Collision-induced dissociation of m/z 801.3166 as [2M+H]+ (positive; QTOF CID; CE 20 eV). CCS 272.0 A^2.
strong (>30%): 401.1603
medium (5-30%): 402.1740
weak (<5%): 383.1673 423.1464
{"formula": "C23H20N4O3", "fragments": "401.1603 C23H21N4O3+", "rdbe": "16"}
